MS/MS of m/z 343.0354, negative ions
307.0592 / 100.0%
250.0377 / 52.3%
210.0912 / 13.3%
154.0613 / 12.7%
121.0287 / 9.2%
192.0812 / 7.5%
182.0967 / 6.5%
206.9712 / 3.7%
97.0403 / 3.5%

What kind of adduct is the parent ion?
[M+Cl]-
What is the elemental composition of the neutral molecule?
C13H13ClN4O3
Elemental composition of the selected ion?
C13H13Cl2N4O3-
MS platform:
Orbitrap ID-X
Which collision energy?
NCE 30%
